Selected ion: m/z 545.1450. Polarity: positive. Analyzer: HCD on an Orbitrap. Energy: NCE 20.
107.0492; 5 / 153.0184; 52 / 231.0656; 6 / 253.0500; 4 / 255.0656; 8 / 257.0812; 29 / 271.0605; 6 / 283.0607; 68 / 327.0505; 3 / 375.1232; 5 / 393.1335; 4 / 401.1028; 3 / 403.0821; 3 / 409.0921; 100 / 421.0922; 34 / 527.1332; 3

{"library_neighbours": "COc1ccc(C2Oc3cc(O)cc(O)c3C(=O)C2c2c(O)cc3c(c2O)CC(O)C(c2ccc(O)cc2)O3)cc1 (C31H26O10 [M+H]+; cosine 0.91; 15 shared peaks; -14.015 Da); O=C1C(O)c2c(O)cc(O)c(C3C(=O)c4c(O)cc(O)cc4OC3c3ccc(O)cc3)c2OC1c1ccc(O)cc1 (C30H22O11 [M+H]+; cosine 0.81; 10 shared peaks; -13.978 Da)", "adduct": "[M+H]+", "candidate_formulas": "C21H18F2N10O6 (-0.3 ppm), C30H24O10 (+1.4 ppm), C18H31Cl2N6O7P (+1.5 ppm), C22H34ClFO8S2 (+1.8 ppm), C17H32ClF2N2O11P (-4.2 ppm); 335 CHNOPSFCl formulas within 5 ppm", "formula": "C30H24O10", "precursor_ion": "C30H25O10+", "fragments": "421.0922 C23H17O8+; 409.0921 C22H17O8+; 283.0607 C16H11O5+; 271.0605 C15H11O5+; 257.0812 C15H13O4+; 255.0656 C15H11O4+; 231.0656 C13H11O4+; 153.0184 C7H5O4+", "diagnostic_ions": "107.0492 = hydroxybenzyl", "class": "Flavonoids / Biflavonoids and polyflavonoids", "smiles": "O=C1c2c(O)cc(O)cc2OC(c2ccc(O)cc2)C1c1c(O)cc(O)c2c1OC(c1ccc(O)cc1)C(O)C2"}
